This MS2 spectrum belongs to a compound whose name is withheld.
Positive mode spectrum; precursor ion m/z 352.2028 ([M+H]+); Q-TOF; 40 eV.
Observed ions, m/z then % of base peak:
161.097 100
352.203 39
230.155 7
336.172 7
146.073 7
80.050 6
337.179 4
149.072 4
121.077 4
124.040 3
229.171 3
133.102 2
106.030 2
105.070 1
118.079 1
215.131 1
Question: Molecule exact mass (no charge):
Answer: 351.1947
Question: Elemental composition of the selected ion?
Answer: C21H26N3O2+
Question: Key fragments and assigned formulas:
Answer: 337.179 C20H23N3O2+, 336.172 C20H22N3O2+, 230.155 C15H20NO+, 161.097 C11H13O+, 149.072 C8H9N2O+, 146.073 C8H8N3+, 121.077 C7H9N2+, 80.050 C5H6N+
Question: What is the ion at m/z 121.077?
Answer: C7H9N2+
Question: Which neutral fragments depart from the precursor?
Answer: CH3 (a methyl radical) to 337.179
Question: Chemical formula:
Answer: C21H25N3O2
Question: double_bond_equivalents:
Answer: 11
Question: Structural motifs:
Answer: amide, benzene ring, pyridine, piperazine
Question: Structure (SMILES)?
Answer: C(=O)(c1ccncc1)N1CCN(C(=O)c2ccc(C(C)(C)C)cc2)CC1
